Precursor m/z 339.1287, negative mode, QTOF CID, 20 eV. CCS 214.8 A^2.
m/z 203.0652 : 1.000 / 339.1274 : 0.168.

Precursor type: [M-H]-
Candidate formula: C18H20N4OS
Identified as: 3-[5-(2,4-dimethylphenyl)-1,3-thiazol-2-yl]-1-[2-(1H-pyrrol-1-yl)ethyl]urea
Output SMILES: Cc1ccc(-c2cnc(NC(=O)NCCn3cccc3)s2)c(C)c1
